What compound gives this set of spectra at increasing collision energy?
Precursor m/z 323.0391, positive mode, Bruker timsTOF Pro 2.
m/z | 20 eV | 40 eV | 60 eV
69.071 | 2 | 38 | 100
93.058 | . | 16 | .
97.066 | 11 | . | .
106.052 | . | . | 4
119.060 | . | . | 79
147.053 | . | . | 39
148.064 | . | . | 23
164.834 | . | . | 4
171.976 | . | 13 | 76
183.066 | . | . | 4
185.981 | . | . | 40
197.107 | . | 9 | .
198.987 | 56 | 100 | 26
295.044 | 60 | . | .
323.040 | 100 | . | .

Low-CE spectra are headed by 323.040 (C14H16BrN2O2+); high-CE spectra are headed by 69.071 (C5H9+).
Adduct	[M+H]+
Fragments	295.044 C13H16BrN2O+, 198.987 C7H8BrN2+, 185.981 C6H7BrN2+, 171.976 C6H7BrN+, 148.064 C8H8N2O+, 119.060 C7H7N2+, 97.066 C6H9O+, 93.058 C6H7N+
Formula	C14H15BrN2O2
Smiles	O=C1CN(C(=O)C2CCCC2)c2ccc(Br)cc2N1
